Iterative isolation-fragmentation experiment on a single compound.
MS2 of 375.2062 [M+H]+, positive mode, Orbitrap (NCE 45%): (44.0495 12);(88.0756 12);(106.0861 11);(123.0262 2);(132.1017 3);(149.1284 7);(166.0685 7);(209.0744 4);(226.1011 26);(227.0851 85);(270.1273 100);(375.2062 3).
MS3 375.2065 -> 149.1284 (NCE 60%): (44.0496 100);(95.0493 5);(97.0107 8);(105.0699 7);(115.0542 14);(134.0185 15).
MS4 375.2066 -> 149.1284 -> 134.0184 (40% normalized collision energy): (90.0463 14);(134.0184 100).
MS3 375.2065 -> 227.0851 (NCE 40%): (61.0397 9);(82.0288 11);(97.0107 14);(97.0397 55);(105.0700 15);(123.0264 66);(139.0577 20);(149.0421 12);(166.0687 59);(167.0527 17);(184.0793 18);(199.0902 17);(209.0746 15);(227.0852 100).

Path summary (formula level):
C16H31N4O4S+ -(C10H14N2O2S)-> C6H17N2O2+
C16H31N4O4S+ -(C6H16N2O2)-> C10H15N2O2S+
- Elemental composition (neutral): C16H30N4O4S
- What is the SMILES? N1C(=O)NC2CSC(CCCCC(=O)NCCOCCOCCN)C12
